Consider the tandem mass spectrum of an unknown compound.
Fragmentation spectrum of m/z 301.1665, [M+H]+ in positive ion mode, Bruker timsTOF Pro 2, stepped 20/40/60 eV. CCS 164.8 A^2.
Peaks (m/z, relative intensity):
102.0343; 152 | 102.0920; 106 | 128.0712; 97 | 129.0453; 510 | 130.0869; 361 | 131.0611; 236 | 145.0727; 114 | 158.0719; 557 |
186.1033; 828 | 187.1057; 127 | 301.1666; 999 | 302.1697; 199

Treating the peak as [M+H]+ leaves a neutral of 301.1665 - 1.0073 = 300.1592 Da.
Formula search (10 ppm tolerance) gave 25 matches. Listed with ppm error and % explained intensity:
C13H21FN4O3 -1.8 ppm, 21%
C16H20N4O2 +2.0 ppm, 90%
C9H17FN10O +7.1 ppm, 44%
C13H24N4O2S -9.2 ppm, 21%
The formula C16H20N4O2 best accounts for the observed fragments, at +2.0 ppm and RDBE 9.
What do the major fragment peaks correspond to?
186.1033 C11H12N3+, loss of C5H9NO2
158.0719 C9H8N3+, loss of C7H13NO2
131.0611 C8H7N2+, loss of C8H14N2O2
130.0869 C6H12NO2+, loss of C10H9N3
129.0453 C8H5N2+, loss of C8H16N2O2
Likely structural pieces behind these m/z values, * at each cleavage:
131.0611 *c1cnc2ccccc2n1
129.0453 *c1cnc2ccccc2n1
Solution: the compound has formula C16H20N4O2 and SMILES COC(=O)CN1CCCN(c2cnc3ccccc3n2)CC1.
